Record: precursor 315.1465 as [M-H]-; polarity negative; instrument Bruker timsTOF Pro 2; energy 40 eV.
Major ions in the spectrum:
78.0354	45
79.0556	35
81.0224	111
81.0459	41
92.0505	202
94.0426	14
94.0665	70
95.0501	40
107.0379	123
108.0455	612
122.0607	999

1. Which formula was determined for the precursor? C16H19N4O3-
2. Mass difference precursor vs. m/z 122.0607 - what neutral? C9H11N3O2
3. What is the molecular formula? C16H20N4O3
4. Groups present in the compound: amide; pyridine; pyrazole
5. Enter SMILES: C1(c2ccnn2C)OCCC1NC(=O)Cn1cccc(C)c1=O
